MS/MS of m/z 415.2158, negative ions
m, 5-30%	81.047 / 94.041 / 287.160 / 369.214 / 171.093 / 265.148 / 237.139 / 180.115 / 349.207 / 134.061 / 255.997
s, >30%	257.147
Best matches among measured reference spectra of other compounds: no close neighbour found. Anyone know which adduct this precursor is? [M+HCOO]-. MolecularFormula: C18H28F2N4O2. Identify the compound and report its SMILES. Cn1ccnc1C(NC(=O)C1CCN(CC(F)F)CC1)C1CCOCC1. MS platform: Bruker timsTOF Pro 2. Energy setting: 60 eV. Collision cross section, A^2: 201.3.
